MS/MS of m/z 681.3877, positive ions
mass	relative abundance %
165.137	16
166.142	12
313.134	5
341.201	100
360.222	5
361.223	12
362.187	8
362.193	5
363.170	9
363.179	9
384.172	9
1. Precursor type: [2M+H]+
2. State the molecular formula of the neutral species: C19H24N4O2
3. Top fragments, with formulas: 165.137 C10H17N2+
4. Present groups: urea; pyridine
5. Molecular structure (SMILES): CC(C)CN(Cc1ccccn1)C(=O)Nc1cnc2c(c1)COCC2
6. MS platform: Bruker timsTOF Pro 2
7. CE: 20 eV
8. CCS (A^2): 252.5
